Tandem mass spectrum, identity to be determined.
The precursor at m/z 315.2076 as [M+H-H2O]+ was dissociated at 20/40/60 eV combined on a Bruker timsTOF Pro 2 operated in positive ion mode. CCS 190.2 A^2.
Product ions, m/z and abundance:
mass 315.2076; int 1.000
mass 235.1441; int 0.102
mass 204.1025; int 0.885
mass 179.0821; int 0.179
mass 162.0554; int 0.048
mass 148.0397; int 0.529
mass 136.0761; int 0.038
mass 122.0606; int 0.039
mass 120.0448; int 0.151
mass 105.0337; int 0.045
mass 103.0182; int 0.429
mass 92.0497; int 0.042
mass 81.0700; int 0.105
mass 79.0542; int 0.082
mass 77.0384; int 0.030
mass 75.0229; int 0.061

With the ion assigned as [M+H-H2O]+, the free molecule has mass 315.2076 + 17.0033 = 332.2109.
Candidates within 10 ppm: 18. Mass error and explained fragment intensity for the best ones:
C19H28N2O3 +2.7 ppm, 95%
C9H26F2N8O3 +3.9 ppm, 37%
C13H29N6O2P +5.8 ppm, 24%
C12H25FN8O2 +7.3 ppm, 21%
C19H28N2O3 accounts for the largest share of fragment intensity and is selected (+2.7 ppm, RDBE 7).
Fragment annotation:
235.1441 C13H19N2O2+, loss of C6H8
204.1025 C12H14NO2+, loss of C7H13N
179.0821 C9H11N2O2+, loss of C10H16
148.0397 C8H6NO2+, loss of C11H21N
120.0448 C7H6NO+, loss of C12H21NO
103.0182 C7H3O+, loss of C12H24N2O
81.0700 C6H9+, loss of C13H18N2O2
Bond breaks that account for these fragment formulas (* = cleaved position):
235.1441 *N(C)C(=O)c1ccc(C(=O)NC(C)(C)C)cc1
204.1025 *C(=O)c1ccc(C(=O)NC(C)(C)C)cc1
179.0821 *NC(=O)c1ccc(C(=O)N(*)C)cc1
148.0397 *NC(=O)c1ccc(C(*)=O)cc1
Answer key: N4-tert-butyl-N1-[(1-hydroxycyclopentyl)methyl]-N1-methylbenzene-1,4-dicarboxamide (C19H28N2O3); SMILES CN(CC1(O)CCCC1)C(=O)c1ccc(C(=O)NC(C)(C)C)cc1
